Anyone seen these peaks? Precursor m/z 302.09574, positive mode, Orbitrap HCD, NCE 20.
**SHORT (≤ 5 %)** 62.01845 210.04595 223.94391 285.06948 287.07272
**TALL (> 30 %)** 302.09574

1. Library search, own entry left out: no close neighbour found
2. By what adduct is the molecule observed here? [M+H]+
3. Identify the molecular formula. C15H15N3O2S
4. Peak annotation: 285.06948 C15H13N2O2S+
5. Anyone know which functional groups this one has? methoxy, benzene ring, pyridine, thiazole
6. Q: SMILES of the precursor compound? COc1ccc(OC)c2sc(NCc3ccccn3)nc12
